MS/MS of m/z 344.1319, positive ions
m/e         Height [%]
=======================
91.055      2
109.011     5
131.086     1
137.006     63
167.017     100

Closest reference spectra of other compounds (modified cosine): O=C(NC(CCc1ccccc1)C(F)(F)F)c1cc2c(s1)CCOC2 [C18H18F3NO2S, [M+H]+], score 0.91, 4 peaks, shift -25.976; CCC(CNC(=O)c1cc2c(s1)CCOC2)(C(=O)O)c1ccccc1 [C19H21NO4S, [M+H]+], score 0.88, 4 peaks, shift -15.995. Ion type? [M+H]+. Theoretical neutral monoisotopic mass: 343.1242. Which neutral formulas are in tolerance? C19H21NO3S (+1.2 ppm), C11H20ClF2N5O3 (+6.8 ppm), C18H24Cl2FN (-6.9 ppm), C12H26NO6PS (+8.1 ppm); 64 CHNOPSFCl formulas within 10 ppm. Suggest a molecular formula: C19H21NO3S. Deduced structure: O=C(c1cc2c(s1)CCOC2)N1CCC(CO)(c2ccccc2)C1. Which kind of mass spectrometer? Bruker timsTOF Pro 2. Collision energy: 40 eV. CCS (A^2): 181.9.
